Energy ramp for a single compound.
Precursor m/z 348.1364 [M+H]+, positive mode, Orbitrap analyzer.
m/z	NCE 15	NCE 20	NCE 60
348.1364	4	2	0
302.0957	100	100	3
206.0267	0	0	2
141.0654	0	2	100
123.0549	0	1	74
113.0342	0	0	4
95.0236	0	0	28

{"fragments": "302.0957 C15H16N3O2S+, 123.0549 C6H7N2O+, 95.0236 C4H3N2O+", "formula": "C17H21N3O3S", "smiles": "CCOC(=O)c1c(NC(=O)c2ccn(CC)n2)sc2c1CCCC2", "name": "ethyl 2-{[(1-ethyl-1H-pyrazol-3-yl)carbonyl]amino}-4,5,6,7-tetrahydro-1-benzothiophene-3-carboxylate"}
